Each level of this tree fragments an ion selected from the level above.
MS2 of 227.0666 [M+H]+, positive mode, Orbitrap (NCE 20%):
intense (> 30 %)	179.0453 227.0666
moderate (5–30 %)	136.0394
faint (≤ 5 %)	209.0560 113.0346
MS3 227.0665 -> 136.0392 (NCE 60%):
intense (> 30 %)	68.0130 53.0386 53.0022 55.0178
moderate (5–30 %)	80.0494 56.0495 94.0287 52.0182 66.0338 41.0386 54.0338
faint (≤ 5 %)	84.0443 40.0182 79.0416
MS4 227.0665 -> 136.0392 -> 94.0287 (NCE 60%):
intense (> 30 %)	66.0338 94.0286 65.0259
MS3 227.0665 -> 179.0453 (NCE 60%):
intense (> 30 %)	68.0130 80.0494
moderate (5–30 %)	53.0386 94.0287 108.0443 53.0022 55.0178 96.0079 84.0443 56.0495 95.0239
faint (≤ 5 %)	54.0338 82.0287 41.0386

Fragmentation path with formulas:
C9H11N2O5+ -(C2H5NO3)-> C7H6NO2+ -(C2H2O)-> C5H4NO+
C9H11N2O5+ -(CH4O2)-> C8H7N2O3+
Formula	C9H10N2O5
Smiles	O=c1ccn2c(n1)OC1C(O)C(CO)OC12
